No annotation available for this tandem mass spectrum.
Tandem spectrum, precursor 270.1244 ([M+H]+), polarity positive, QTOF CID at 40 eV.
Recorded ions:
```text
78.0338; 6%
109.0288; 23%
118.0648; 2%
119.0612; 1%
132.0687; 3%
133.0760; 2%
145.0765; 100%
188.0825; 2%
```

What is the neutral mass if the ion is [M+H]+? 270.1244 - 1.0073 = 269.1171 Da.
Formula: C15H15N3O2, +2.6 ppm, RDBE 10 (one of 18 candidates at 10 ppm).
Annotated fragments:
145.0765 C9H9N2+, loss of C6H7NO2
132.0687 C8H8N2+, loss of C7H8NO2
109.0288 C6H5O2+, loss of C9H11N3
78.0338 C5H4N+, loss of C10H12N2O2
Q: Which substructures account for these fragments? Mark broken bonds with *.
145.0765 *CCc1cn2ccccc2n1
132.0687 *Cc1cn2ccccc2n1
109.0288 *C(=O)c1occc1C
The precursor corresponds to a C15H15N3O2 species with structure Cc1ccoc1C(=O)NCCc1cn2ccccc2n1.
